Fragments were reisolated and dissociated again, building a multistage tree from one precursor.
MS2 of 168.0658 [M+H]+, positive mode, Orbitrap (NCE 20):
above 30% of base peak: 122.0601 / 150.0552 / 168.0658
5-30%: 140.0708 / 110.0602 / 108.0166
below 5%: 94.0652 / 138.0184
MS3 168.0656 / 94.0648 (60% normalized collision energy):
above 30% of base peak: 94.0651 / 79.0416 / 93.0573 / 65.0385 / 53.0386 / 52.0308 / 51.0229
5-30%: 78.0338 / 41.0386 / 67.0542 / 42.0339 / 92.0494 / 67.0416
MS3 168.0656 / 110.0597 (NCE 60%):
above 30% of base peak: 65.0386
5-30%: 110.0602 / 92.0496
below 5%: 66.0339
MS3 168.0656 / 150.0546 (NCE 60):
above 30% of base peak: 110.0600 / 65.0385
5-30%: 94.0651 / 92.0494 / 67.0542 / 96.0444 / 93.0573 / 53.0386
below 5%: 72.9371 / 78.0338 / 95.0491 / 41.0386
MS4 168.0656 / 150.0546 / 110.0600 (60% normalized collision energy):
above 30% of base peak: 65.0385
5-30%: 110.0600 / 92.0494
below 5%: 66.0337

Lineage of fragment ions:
C8H10NO3+, minus C2H2O3 gives C6H8N+
C8H10NO3+, minus C2H2O2 gives C6H8NO+
C8H10NO3+, minus H2O gives C8H8NO2+, minus C2O gives C6H8NO+
1. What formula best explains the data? C8H9NO3
2. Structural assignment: Cc1cccn(CC(=O)O)c1=O
3. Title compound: 2-(3-methyl-2-oxo-1,2-dihydropyridin-1-yl)acetic acid
